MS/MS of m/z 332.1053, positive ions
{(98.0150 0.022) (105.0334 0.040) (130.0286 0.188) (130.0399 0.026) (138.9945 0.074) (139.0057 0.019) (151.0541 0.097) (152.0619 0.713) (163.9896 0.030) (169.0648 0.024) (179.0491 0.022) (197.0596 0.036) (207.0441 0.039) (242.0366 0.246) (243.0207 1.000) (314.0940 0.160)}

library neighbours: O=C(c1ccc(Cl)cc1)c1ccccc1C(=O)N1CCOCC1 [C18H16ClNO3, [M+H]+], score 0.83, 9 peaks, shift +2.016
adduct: [M+H]+
formula: C18H18ClNO3
smiles: CCC(CO)NC(=O)c1ccccc1C(=O)c1ccc(Cl)cc1
instrument: Orbitrap ID-X, MSn scans merged into one pseudo-MS2
collision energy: NCE 15/20/40/60 merged
